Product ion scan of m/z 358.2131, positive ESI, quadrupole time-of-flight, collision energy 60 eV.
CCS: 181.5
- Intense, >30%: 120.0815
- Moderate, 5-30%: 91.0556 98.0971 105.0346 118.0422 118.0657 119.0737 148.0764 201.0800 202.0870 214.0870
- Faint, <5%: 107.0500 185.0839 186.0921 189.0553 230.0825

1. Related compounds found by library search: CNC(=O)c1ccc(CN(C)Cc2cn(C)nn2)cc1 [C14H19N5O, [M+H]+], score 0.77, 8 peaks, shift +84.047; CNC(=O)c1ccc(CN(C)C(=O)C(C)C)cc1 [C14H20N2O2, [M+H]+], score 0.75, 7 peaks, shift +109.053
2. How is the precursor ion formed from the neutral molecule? [M+H]+
3. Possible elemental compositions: C11H29FN7O3P (+1.3 ppm), C20H27N3O3 (+1.6 ppm), C10H25F2N9O3 (+2.7 ppm), C15H27F4N3O2 (+5.3 ppm), C14H32ClN3O5 (+7.8 ppm); 41 CHNOPSFCl formulas within 10 ppm
4. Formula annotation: C20H27N3O3
5. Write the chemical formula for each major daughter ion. 120.0815 C8H10N+, 119.0737 C8H9N+, 98.0971 C6H12N+
6. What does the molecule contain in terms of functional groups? amide, lactam, benzene ring
7. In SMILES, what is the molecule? CNC(=O)c1ccc(CN(C)C(=O)C2CC(=O)N(C3CCCC3)C2)cc1
